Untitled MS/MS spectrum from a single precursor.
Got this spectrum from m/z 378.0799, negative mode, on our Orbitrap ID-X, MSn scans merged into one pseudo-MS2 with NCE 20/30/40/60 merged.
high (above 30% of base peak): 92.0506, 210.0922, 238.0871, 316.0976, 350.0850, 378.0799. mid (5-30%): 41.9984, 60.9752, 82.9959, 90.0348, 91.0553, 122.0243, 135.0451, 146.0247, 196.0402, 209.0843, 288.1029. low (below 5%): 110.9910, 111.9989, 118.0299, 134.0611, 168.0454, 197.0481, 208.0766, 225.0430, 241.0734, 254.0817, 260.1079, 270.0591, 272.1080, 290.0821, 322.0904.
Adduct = [M-H]-
Formula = C21H17NO4S
Name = 2-oxo-2-(2-thienyl)ethyl 3-[(4-methylbenzoyl)amino]benzoate
Smiles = Cc1ccc(C(=O)Nc2cccc(C(=O)OCC(=O)c3cccs3)c2)cc1
